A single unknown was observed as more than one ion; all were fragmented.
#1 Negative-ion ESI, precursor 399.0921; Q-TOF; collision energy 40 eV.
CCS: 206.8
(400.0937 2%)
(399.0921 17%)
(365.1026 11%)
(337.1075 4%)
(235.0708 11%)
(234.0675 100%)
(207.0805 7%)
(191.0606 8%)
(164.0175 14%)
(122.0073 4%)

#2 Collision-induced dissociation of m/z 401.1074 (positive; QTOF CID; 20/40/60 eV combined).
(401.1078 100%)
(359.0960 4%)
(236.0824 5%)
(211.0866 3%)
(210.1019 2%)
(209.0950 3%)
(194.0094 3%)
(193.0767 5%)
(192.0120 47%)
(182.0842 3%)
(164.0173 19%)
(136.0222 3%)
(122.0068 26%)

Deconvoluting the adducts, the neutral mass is 400.0994 from 399.0921 as [M-H]-, 400.1001 from 401.1074 as [M+H]+.
Question: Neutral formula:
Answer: C22H16N4O2S
Question: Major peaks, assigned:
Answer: from the [M-H]- precursor, 365.1026 C22H13N4O2-; 337.1075 C21H13N4O-; 234.0675 C14H8N3O-; 164.0175 C8H6NOS-; 122.0073 C6H4NS-
Question: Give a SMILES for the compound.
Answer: O=C1CSc2ccc(C(=O)Nc3cccc(-c4nc5ccccc5[nH]4)c3)cc2N1
